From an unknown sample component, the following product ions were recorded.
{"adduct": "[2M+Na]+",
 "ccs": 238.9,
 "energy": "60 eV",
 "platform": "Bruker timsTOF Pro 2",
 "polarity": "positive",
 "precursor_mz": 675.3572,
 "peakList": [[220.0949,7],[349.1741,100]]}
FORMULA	C16H26N2O5
SMILES	CC1CC(C(=O)N(C)CC(=O)N2CCCC(C(=O)O)C2)CCO1
